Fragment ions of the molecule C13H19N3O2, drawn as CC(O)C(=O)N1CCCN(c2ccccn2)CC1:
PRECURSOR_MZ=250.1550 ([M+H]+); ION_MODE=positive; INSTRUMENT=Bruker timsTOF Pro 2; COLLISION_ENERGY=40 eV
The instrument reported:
- tall: 107.061, 121.076, 135.092
- medium: 78.034, 130.087, 133.076, 147.092, 178.134
Collision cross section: 149.7
